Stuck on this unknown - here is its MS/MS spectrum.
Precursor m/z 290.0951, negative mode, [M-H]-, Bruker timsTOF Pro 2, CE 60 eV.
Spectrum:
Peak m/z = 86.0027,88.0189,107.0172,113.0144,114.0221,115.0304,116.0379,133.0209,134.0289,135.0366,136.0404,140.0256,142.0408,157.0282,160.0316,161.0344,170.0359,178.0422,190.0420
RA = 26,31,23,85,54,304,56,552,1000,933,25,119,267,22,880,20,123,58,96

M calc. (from [M-H]-): 290.0951 + 1.0073 = 291.1024 Da
Accurate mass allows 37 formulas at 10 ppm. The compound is C14H14FN3O3 (+1.6 ppm, 9 rings plus double bonds).
MS2 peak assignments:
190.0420 C9H5FN3O-, loss of C5H8O2
170.0359 C9H4N3O-, loss of C5H9FO2
160.0316 C8H3FN3-, loss of C6H10O3
142.0408 C8H4N3-, loss of C6H9FO3
140.0256 C8H2N3-, loss of C6H11FO3
135.0366 C7H4FN2-, loss of C7H9NO3
134.0289 C7H3FN2-, loss of C7H10NO3
133.0209 C7H2FN2-, loss of C7H11NO3
115.0304 C7H3N2-, loss of C7H10FNO3
Fragment-to-structure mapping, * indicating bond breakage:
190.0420 *CNC(=O)c1ccc2[nH]cnc2c1F
170.0359 *CNC(=O)c1ccc2[nH]cnc2c1*
135.0366 *c1ccc2[nH]cnc2c1F
134.0289 *c1ccc2[nH]cnc2c1F
We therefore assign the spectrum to COC(=O)C1(CNC(=O)c2ccc3[nH]cnc3c2F)CC1, a compound of formula C14H14FN3O3.
